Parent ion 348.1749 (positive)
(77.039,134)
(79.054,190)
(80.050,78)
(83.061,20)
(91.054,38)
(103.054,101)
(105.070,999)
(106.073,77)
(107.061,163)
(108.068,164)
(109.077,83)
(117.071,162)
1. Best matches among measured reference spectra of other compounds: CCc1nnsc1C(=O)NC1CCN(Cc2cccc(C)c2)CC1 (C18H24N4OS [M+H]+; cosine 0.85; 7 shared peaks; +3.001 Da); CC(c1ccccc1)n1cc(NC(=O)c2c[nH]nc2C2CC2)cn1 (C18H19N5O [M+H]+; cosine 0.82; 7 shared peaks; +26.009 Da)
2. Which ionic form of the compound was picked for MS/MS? [M+H]+
3. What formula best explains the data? C18H25N3O2S
4. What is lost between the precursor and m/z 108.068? C12H18NO2S
5. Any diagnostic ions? 91.054 = benzyl/tropylium, 77.039 = phenyl
6. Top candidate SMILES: Cc1ccc(CCCN2CCS(=O)(=O)CC2c2cnn(C)c2)cc1
7. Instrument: Bruker timsTOF Pro 2
8. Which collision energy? 60 eV
9. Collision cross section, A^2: 187.5
